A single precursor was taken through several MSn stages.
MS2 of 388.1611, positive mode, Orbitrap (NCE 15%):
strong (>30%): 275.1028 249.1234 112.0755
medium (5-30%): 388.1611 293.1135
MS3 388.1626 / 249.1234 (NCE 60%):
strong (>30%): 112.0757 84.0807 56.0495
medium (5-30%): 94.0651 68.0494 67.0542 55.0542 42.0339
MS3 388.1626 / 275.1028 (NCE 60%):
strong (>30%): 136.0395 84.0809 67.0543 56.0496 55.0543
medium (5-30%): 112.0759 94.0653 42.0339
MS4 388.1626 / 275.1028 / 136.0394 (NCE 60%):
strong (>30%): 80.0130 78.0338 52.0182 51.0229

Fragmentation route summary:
C18H22N5O5+, minus C5H5N3O2 gives C13H17N2O3+
C18H22N5O5+, minus C4H7N3O gives C14H15N2O4+, minus C7H9NO2 gives C7H6NO2+
{"adduct": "[M+H]+", "formula": "C18H21N5O5", "smiles": "Cc1noc(CNC(=O)N2CCC(C(=O)Nc3ccc4c(c3)OCO4)CC2)n1"}
